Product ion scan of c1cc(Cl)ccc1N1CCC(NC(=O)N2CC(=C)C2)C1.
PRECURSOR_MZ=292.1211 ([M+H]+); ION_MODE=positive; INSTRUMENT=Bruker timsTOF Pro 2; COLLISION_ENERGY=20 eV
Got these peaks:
**Big peaks (> 30 %)** 223.064
**Mid-size peaks (5–30 %)** 180.058; 292.122
**Small peaks (≤ 5 %)** 195.033
CCS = 168.4
